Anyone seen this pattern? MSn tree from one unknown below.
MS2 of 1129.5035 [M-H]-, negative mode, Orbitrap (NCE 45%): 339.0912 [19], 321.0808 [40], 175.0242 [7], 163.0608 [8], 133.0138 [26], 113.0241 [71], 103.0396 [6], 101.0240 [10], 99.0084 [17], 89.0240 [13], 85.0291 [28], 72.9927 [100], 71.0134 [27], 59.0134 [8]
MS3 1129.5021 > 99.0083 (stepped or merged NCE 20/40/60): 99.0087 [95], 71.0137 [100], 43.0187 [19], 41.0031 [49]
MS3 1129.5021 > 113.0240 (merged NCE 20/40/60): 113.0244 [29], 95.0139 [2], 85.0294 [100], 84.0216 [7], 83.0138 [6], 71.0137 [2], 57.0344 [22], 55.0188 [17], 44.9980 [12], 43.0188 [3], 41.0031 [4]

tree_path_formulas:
C54H81O25- -(C50H78O22)-> C4H3O3-
C54H81O25- -(C49H76O22)-> C5H5O3-
Top-ranked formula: C54H82O25. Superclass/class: Terpene glycosides. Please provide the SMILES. CC1OC(OC2C(OC3C(OC4C(OC5CCC6(C)C(CCC7(C)C6CC=C6C8CC(C)(C(=O)O)CCC8(C)CCC67C)C5(C)C)OC(C(=O)O)C(O)C4O)OC(C(=O)O)C(O)C3O)OC(C(=O)O)C(O)C2O)C(O)C(O)C1O.
